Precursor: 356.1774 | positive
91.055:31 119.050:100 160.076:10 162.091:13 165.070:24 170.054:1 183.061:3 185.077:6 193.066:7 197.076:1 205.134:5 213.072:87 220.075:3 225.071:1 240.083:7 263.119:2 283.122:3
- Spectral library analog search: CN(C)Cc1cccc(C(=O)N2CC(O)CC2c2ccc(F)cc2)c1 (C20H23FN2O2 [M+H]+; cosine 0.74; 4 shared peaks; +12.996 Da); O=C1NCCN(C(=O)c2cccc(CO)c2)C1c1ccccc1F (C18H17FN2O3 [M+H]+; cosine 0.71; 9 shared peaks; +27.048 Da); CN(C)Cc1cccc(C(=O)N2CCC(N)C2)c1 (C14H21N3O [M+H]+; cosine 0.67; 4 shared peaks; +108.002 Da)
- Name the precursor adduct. [M+H]+
- Neutral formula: C20H22FN3O2
- Fragment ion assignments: 240.083 C15H11FNO+, 220.075 C15H10NO+, 205.134 C12H17N2O+, 165.070 C10H10FO+, 162.091 C10H12NO+, 160.076 C10H10NO+, 119.050 C8H7O+, 91.055 C7H7+
- Diagnostic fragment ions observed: 91.055 = benzyl/tropylium
- Structure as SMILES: Fc1ccccc1C1C(=O)NCCN1C(=O)c1cccc(CN(C)C)c1
- Which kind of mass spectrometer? Bruker timsTOF Pro 2
- Energy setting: 40 eV
- Collision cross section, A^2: 178.7
